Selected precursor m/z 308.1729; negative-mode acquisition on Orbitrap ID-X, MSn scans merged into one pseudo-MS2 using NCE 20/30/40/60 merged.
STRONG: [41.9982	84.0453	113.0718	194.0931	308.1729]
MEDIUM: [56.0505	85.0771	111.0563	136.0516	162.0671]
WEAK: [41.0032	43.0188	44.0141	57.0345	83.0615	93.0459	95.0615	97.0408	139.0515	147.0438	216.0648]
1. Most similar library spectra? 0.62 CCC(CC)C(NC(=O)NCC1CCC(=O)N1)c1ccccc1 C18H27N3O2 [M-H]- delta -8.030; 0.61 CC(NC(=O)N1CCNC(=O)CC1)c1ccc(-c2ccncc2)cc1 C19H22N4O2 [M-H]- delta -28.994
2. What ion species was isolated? [M-H]-
3. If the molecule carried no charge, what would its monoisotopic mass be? 309.1801
4. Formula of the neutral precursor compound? C14H23N5O3
5. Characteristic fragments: 41.9982 = cyanate
6. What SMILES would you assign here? COCCn1nc(C)c(NC(=O)N2CCNC(=O)C2C)c1C
